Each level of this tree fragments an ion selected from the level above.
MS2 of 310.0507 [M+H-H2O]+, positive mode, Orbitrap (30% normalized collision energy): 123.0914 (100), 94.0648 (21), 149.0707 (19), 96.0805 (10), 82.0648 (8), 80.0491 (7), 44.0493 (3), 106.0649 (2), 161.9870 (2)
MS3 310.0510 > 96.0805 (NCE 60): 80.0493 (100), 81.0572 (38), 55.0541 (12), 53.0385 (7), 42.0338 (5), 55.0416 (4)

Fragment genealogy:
C14H14Cl2N3O+ -(C8H4Cl2N2O)-> C6H10N+
Q: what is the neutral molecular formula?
C14H15Cl2N3O2
Any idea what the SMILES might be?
C(NC(=O)Nc1ccc(Cl)c(Cl)c1)C(O)c1cccn1C
